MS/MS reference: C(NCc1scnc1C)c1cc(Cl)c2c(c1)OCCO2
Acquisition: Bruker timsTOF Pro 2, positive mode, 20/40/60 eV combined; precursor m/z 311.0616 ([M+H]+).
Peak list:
(183.021 100) C9H8ClO2+, (157.005 18) C7H6ClO2+, (155.026 9) C8H8ClO+, (91.055 8) C7H7+, (100.022 8) C4H6NS+, (112.022 8) C5H6NS+, (165.010 6) C9H6ClO+, (111.000 5) C6H4Cl+, (311.063 4) C14H16ClN2O2S+, (75.024 4) C6H3+, (138.995 3) C7H4ClO+
CCS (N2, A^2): 175.1
